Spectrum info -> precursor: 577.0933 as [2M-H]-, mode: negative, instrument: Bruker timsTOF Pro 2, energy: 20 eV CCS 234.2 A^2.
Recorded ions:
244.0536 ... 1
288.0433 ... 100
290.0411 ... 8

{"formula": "C15H12ClNO3", "fragments": "288.0433 C15H11ClNO3-", "smiles": "O=C(O)c1cccc(CNC(=O)c2ccc(Cl)cc2)c1"}
